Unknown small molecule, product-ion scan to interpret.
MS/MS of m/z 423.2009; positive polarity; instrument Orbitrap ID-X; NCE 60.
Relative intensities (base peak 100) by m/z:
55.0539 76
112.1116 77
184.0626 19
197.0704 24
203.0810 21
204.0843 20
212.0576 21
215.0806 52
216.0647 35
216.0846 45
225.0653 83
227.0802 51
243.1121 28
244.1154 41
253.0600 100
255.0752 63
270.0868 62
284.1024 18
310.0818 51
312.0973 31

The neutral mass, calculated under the [M+H]+ assumption, is 423.2009 - 1.0073 = 422.1936 Da.
65 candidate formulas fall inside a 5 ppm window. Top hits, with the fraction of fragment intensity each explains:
C16H23FN10O3 -0.6 ppm, 75%
C17H27N8O3P -1.8 ppm, 80%
C18H27ClN8O2 -2.2 ppm, 80%
C23H26N4O4 -4.2 ppm, 100%
Note: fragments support C23H26N4O4 best. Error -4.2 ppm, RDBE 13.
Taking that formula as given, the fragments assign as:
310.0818 C16H12N3O4+, loss of C7H15N
270.0868 C14H12N3O3+, loss of C9H15NO
253.0600 C14H9N2O3+, loss of C9H18N2O
112.1116 C7H14N+, loss of C16H13N3O4
55.0539 C4H7+, loss of C19H20N4O4
These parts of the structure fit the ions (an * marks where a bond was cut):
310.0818 *C(=O)c1cnc2c(c1)c(=O)n(C)c(=O)n2-c1ccc(OC)cc1
112.1116 *NC1CCCCCC1
Answer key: N-CYCLOHEPTYL-1-(4-METHOXYPHENYL)-3-METHYL-2,4-DIOXO-1H,2H,3H,4H-PYRIDO[2,3-D]PYRIMIDINE-6-CARBOXAMIDE (C23H26N4O4); SMILES COc1ccc(-n2c(=O)n(C)c(=O)c3cc(C(=O)NC4CCCCCC4)cnc32)cc1
